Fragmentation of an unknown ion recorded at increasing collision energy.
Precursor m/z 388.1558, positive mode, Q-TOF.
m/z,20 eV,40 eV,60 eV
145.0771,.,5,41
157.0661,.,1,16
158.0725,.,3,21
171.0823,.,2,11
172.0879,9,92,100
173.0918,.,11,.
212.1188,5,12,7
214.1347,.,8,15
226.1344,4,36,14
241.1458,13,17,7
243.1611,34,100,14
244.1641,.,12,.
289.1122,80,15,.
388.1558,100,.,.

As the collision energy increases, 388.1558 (C17H22N7O2S+) gives way to 172.0879 (C10H10N3+) as the dominant ion.
{"adduct": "[M+H]+", "formula": "C17H21N7O2S", "smiles": "Cn1nncc1S(=O)(=O)N1Cc2cnn(-c3ccccn3)c2CC(C)(C)C1"}
